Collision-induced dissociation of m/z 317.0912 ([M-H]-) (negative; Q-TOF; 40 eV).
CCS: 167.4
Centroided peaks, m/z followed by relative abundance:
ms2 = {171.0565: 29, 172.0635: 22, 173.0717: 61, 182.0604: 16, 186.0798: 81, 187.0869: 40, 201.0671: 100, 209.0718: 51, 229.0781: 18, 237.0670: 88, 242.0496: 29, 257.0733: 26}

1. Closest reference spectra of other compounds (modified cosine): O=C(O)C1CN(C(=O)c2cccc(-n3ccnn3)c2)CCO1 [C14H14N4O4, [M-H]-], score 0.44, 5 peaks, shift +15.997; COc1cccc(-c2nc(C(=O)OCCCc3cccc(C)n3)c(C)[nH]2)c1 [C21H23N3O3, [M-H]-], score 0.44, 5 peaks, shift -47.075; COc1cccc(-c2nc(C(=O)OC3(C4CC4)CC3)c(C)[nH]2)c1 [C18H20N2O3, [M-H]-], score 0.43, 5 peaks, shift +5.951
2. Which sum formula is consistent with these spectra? C14H14F4N2O2
3. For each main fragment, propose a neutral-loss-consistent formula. 201.0671 C11H9N2O2-, 186.0798 C11H10N2O-, 173.0717 C10H9N2O-
4. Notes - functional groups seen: benzene ring, pyrimidine
5. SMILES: CCc1ccc2nc(COCC(F)(F)C(F)F)[nH]c(=O)c2c1
6. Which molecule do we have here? 6-ethyl-2-[(2,2,3,3-tetrafluoropropoxy)methyl]-3,4-dihydroquinazolin-4-one
